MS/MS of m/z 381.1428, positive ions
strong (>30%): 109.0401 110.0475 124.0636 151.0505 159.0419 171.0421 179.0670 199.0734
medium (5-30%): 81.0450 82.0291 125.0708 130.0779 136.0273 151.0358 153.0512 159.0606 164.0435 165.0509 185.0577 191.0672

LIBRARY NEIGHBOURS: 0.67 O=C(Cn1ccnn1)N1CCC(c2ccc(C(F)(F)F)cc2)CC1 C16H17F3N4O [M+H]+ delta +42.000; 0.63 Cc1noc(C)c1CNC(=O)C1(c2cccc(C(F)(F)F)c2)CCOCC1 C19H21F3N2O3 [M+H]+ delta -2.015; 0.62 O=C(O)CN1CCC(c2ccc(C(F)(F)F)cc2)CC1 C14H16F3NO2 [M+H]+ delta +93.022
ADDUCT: [M+H]+
FORMULA: C19H19F3N2O3
FRAGMENTS: 199.0734 C11H10F3+; 179.0670 C11H9F2+; 159.0419 C8H6F3+; 110.0475 C5H6N2O+; 109.0401 C5H5N2O+
GROUPS: amide; methoxy; benzene ring; pyridine; trifluoromethyl
SMILES: COc1ccc(NC(=O)C2(c3cccc(C(F)(F)F)c3)CCOCC2)cn1
NAME: N-(6-methoxypyridin-3-yl)-4-[3-(trifluoromethyl)phenyl]oxane-4-carboxamide
INSTRUMENT: Bruker timsTOF Pro 2
COLLISION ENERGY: 60 eV
CCS: 191.8
